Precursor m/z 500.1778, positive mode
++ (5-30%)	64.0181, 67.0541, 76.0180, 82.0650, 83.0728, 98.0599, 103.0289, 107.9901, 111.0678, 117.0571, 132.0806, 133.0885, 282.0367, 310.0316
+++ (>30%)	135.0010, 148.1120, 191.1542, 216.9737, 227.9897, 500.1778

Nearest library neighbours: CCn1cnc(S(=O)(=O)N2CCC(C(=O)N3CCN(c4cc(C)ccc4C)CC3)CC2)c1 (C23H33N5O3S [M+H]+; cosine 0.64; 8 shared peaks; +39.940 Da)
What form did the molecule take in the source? [M+H]+
If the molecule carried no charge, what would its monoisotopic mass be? 499.1712
Chemical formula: C24H29N5O3S2
Compound: 4-({4-[4-(2,3-DIMETHYLPHENYL)PIPERAZINE-1-CARBONYL]PIPERIDIN-1-YL}SULFONYL)-2,1,3-BENZOTHIADIAZOLE
Structure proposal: s1nc2cccc(S(=O)(=O)N3CCC(C(=O)N4CCN(c5cccc(C)c5C)CC4)CC3)c2n1
Instrument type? Orbitrap ID-X, MSn scans merged into one pseudo-MS2
Which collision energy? stepped or merged NCE 20/40/45/60
